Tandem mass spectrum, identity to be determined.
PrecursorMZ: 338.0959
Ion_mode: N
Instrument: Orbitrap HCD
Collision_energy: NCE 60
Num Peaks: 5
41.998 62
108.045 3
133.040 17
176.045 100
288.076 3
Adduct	[M-H]-
Formula	C18H17N3O2S
Smiles	Cc1ccc(-c2nc(NC(=O)c3ccc(=O)n(C)c3)sc2C)cc1
